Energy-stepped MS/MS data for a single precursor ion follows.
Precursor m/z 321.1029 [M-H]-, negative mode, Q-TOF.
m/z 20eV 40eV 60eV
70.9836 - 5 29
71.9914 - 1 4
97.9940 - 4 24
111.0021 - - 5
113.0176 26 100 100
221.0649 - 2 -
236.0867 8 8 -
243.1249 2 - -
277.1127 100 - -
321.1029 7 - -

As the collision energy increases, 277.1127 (C13H17N4OS-) gives way to 113.0176 (C4H5N2S-) as the dominant ion.
Main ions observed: 277.1127 C13H17N4OS-, 113.0176 C4H5N2S-. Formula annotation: C14H18N4O3S. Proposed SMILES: Cc1nn(C)c(C)c1C(C)C(=O)NCc1nc(C(=O)O)cs1.
